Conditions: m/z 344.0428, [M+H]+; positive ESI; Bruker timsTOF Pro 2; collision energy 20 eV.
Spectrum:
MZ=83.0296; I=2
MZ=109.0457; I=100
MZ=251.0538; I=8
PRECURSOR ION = C14H15FNO4S2+
FRAGMENTS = 109.0457 C7H6F+
FORMULA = C14H14FNO4S2
GROUPS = ester; methoxy; sulfonamide; benzene ring; thiophene; aryl fluoride
SMILES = COC(=O)c1cc(S(=O)(=O)N(C)Cc2cccc(F)c2)cs1
